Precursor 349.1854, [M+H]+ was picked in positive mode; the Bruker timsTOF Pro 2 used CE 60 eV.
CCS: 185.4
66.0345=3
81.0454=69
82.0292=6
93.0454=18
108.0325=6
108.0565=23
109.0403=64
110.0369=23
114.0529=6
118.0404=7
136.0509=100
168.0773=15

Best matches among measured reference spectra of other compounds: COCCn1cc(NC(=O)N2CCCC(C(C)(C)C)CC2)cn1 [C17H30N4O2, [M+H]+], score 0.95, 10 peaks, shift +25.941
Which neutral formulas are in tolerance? C16H27F2N2O2P (+0.9 ppm), C15H23F3N4O2 (+2.3 ppm), C17H24N4O4 (-4.7 ppm), C14H29N4O2PS (+9.3 ppm), C17H26F2O5 (+9.5 ppm); 43 CHNOPSFCl formulas within 10 ppm
What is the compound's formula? C15H23F3N4O2
Any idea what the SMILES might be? COCCn1cc(NC(=O)N(CCC(F)(F)F)C2CCCC2)cn1
